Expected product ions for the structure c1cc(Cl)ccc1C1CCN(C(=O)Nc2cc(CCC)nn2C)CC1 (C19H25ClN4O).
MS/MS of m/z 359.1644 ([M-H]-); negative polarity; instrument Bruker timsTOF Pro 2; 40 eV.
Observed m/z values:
111.0007 129 C6H4Cl-
120.0205 74 C5H2N3O-
123.0806 127
135.0447 283
137.0742 43
138.1036 351 C7H12N3-
139.0325 60 C8H8Cl-
149.0602 225
158.0980 378 C11H12N-
163.0298 37
164.0830 999 C8H10N3O-
165.0480 29 C10H10Cl-
192.0581 343 C11H11ClN-
194.0738 242 C11H13ClN-
359.1660 900 C19H24ClN4O-
